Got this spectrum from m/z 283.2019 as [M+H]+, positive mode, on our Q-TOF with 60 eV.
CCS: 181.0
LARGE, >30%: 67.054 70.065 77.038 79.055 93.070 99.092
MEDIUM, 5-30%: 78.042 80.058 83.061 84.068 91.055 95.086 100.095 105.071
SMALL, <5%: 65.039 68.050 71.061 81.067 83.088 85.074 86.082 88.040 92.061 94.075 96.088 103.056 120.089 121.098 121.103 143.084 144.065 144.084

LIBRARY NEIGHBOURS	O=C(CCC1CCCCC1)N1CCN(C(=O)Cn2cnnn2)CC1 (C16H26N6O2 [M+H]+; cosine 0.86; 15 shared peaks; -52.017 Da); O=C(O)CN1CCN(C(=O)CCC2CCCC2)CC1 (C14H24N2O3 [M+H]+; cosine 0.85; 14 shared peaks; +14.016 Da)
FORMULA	C15H26N2O3
FRAGMENTS	99.092 C5H11N2+, 95.086 C7H11+, 93.070 C7H9+, 91.055 C7H7+, 79.055 C6H7+, 77.038 C6H5+, 70.065 C4H8N+, 67.054 C5H7+
GROUPS	carboxylic acid; amide; tertiary amine; piperazine
NAME	2-[4-(3-cyclohexylpropanoyl)piperazin-1-yl]acetic acid
SMILES	O=C(O)CN1CCN(C(=O)CCC2CCCCC2)CC1
